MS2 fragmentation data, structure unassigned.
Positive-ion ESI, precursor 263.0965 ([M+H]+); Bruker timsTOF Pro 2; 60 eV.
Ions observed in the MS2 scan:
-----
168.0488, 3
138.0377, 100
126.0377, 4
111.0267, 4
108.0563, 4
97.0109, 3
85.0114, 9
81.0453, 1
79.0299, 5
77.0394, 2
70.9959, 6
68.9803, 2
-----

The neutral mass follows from [M+H]+ as 263.0965 - 1.0073 = 262.0892 Da.
Mass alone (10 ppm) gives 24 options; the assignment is C12H14N4OS, error +1.5 ppm, RDBE 8.
What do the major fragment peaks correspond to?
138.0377 C7H8NS+, loss of C5H7N3O
126.0377 C6H8NS+, loss of C6H7N3O
108.0563 C5H6N3+, loss of C7H9NOS
79.0299 C4H3N2+, loss of C8H12N2OS
Cleaved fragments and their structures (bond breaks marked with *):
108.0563 *CNc1cnccn1
79.0299 *c1cnccn1
Pretty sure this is c1cnc(NCCc2nc3c(s2)COCC3)cn1 - formula checks out as C12H14N4OS.
